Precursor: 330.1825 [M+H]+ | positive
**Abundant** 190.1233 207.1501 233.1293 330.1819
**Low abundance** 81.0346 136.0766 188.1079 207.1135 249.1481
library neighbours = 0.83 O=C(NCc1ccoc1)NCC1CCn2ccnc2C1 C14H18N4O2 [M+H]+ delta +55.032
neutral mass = 329.1739
formula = C18H23N3O3
precursor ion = C18H24N3O3+
fragments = 233.1293 C13H17N2O2+; 207.1501 C12H19N2O+; 190.1233 C12H16NO+
smiles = N(Cc1ccco1)C(=O)NC1CCN(c2ccccc2OC)CC1
instrument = Bruker timsTOF Pro 2
collision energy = 20 eV
ccs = 178.1
